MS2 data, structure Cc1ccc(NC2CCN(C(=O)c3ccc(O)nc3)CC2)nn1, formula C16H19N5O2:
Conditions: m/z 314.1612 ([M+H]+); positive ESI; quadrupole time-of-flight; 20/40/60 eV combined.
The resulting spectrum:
Dominant (above 30% of base peak) | 122.0244 [C6H4NO2+],314.1615 [C16H20N5O2+],110.0720 [C5H8N3+]
Intermediate (5-30%) | 193.1452 [C10H17N4+],94.0295 [C5H4NO+],84.0810 [C5H10N+]
Minor (below 5%) | 205.0982 [C11H13N2O2+],176.1186 [C10H14N3+],82.0653 [C5H8N+],66.0347 [C4H4N+]
CCS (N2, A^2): 175.2
